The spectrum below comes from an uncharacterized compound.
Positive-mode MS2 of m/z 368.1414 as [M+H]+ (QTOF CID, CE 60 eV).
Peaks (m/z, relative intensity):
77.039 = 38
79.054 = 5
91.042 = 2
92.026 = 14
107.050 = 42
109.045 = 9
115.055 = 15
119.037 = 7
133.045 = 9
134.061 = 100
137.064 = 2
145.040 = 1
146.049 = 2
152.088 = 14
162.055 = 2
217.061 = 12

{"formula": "C20H18FN3O3", "smiles": "COc1ccc(-n2cc(O)c(C(=O)NC3(c4cccc(F)c4)CC3)n2)cc1", "name": "N-[1-(3-fluorophenyl)cyclopropyl]-4-hydroxy-1-(4-methoxyphenyl)-1H-pyrazole-3-carboxamide"}
